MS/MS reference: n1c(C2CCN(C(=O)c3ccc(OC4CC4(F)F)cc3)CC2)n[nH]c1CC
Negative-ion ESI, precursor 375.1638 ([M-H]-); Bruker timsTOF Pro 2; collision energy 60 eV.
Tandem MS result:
peak_mz:
150.104,135.080,162.103,179.130,92.026,174.056,148.088,147.080,177.115,162.056,119.050,325.167,122.072,188.072,159.032
Abundance:
1.00,0.50,0.24,0.17,0.14,0.12,0.07,0.06,0.06,0.05,0.04,0.04,0.04,0.03,0.03
assignment:
C8H12N3-,-,C9H12N3-,C9H15N4-,-,C10H8NO2-,C8H10N3-,-,C9H13N4-,C9H8NO2-,C8H7O-,C18H21N4O2-,C6H8N3-,C11H10NO2-,-
